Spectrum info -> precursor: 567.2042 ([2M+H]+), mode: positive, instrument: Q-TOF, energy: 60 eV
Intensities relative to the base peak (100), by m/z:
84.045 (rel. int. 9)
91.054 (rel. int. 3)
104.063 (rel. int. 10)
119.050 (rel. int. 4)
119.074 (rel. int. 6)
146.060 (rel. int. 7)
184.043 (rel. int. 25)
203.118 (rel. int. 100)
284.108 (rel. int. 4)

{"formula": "C12H17N3O3S", "groups": "sulfonamide; urea; benzene ring", "smiles": "NS(=O)(=O)Cc1ccc(CNC(=O)N2CCC2)cc1", "name": "N-{[4-(sulfamoylmethyl)phenyl]methyl}azetidine-1-carboxamide"}
